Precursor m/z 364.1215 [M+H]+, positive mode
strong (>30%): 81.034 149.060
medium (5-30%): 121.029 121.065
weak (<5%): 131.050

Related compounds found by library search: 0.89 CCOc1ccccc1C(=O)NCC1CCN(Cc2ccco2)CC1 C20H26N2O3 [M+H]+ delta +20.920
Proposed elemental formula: C18H21NO5S
Precursor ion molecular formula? C18H22NO5S+
Determine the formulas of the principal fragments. 149.060 C9H9O2+; 131.050 C9H7O+; 121.065 C8H9O+; 121.029 C7H5O2+; 81.034 C5H5O+
Determine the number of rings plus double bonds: 9
Which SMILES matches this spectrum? CCOc1ccccc1C(=O)N(Cc1ccco1)C1CCS(=O)(=O)C1
Instrument: Bruker timsTOF Pro 2
Which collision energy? 20/40/60 eV combined
Collision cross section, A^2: 179.1
